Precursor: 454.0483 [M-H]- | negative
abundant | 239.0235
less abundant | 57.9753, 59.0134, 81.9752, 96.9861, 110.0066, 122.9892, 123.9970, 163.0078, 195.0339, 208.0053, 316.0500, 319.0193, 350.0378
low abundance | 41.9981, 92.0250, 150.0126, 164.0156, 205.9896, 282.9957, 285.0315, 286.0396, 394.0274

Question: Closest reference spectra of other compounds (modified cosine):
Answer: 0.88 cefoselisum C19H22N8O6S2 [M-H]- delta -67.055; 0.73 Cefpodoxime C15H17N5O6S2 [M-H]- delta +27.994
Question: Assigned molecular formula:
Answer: C16H17N5O7S2
Question: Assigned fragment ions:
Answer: 163.0078 C6H3N4S-; 123.9970 C4H2N3S-; 122.9892 C4HN3S-; 110.0066 C5H4NS-; 96.9861 C3HN2S-; 81.9752 C3NS-; 59.0134 C2H3O2-; 57.9753 CNS-
Question: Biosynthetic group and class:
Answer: Amino acids and Peptides; β-lactams; Cephalosporins
Question: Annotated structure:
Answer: Nc1nc(C(=NOC)C(=O)NC2C(=O)N3C(C(=O)O)=C(COC(C)=O)CSC23)cs1
Question: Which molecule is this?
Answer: cefotaxime
Question: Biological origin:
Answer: Melodinus khasianus, Melodinus cochinchinensis
Question: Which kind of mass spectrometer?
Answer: Orbitrap ID-X
Question: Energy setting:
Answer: merged NCE 15/20/60
